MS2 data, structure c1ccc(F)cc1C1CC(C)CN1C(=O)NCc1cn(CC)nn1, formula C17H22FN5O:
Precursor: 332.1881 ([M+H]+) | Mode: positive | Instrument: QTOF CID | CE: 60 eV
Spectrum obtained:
109.0451=1000;135.0609=574;115.0546=253;123.0608=240;133.0453=183;148.0686=171;146.0530=129;163.0919=118;147.0605=115;121.0452=94;134.0528=87;83.0298=74
CCS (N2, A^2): 179.3
